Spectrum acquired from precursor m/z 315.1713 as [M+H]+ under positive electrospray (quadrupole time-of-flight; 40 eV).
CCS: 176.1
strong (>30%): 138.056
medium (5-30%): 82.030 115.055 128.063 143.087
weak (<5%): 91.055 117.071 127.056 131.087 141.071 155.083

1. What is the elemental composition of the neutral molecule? C18H22N2O3
2. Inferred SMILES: CCc1onc(C)c1C(=O)NCC1CCOC1c1ccccc1
3. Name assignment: 5-ethyl-3-methyl-N-{[(2S,3R)-2-phenyloxolan-3-yl]methyl}-1,2-oxazole-4-carboxamide
